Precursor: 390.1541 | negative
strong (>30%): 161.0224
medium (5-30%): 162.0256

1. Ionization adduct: [M+HCOO]-
2. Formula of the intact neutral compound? C17H22F3NO3
3. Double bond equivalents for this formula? 6
4. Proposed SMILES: CCC(CNC(=O)C1CCOCC1)Oc1cccc(C(F)(F)F)c1
5. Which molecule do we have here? N-{2-[3-(trifluoromethyl)phenoxy]butyl}oxane-4-carboxamide
6. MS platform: Bruker timsTOF Pro 2
7. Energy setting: 40 eV
8. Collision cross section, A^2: 193.2
